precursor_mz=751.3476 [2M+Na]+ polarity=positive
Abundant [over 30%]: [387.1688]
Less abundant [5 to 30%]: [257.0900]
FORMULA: C22H24N2O3
GROUPS: amide, lactam, benzene ring
SMILES: C1CCC(NC(=O)COc2cccc(N3CCCC3=O)c2)c2ccccc21
INSTRUMENT: Bruker timsTOF Pro 2
COLLISION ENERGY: 60 eV
CCS: 264.0
